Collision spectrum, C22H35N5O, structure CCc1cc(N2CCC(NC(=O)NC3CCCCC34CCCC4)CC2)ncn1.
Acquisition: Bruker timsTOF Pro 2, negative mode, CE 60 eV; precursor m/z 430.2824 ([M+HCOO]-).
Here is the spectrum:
LARGE (over 30%): m/z 205.146 [C11H17N4-] 122.073 [C6H8N3-]
MEDIUM (5 to 30%): m/z 148.088 [C8H10N3-] 134.073 [C7H8N3-] 203.132 [C11H15N4-]
SMALL (up to 5%): m/z 291.074 409.217
Ion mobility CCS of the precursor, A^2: 218.1
